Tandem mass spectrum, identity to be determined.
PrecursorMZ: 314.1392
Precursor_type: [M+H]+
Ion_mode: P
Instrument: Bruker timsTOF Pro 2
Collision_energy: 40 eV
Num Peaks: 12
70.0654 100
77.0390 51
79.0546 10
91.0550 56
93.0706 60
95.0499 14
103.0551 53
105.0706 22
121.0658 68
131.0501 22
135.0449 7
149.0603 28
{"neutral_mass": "313.1314", "precursor_ion": "C18H20NO4+", "fragments": "121.0658 C8H9O+, 103.0551 C8H7+, 93.0706 C7H9+, 91.0550 C7H7+, 70.0654 C4H8N+", "diagnostic_ions": "91.0550 = benzyl/tropylium, 77.0390 = phenyl, 70.0654 = pyrrolinium (proline/pyrrolidine immonium)", "formula": "C18H19NO4", "rdbe": "10", "groups": "carboxylic acid, amide, benzene ring, pyrrolidine, furan", "smiles": "O=C(O)c1ccc(CCC(=O)N2CCCC2c2ccco2)cc1"}
